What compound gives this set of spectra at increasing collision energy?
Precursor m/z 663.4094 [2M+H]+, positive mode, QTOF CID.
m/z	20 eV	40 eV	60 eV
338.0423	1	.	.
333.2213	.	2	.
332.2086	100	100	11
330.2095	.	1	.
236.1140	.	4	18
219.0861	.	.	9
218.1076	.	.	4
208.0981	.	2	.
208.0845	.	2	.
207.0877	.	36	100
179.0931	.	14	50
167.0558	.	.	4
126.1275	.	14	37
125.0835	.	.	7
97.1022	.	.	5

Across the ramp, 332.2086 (C17H26N5O2+) is the base peak at the low end and 207.0877 (C9H11N4O2+) at the high end.
1. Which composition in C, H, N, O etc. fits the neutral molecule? C17H25N5O2
2. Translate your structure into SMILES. CC1CCC(N2CC(C(=O)Nc3nncn3C3CC3)CC2=O)CC1
